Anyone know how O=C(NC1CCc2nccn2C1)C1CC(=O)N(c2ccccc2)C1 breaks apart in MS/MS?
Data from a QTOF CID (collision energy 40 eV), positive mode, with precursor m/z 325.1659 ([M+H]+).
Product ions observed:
        M/Z  norm. int.
-----------------------
   146.0605        1.00
   188.0717        0.88
   139.0871        0.66
   121.0764        0.48
   325.1674        0.20
    95.0607        0.14
    82.0524        0.12
   119.0610        0.08
   118.0659        0.05
   106.0526        0.05
   187.0868        0.03
    81.0451        0.03
Ion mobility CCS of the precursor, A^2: 185.4
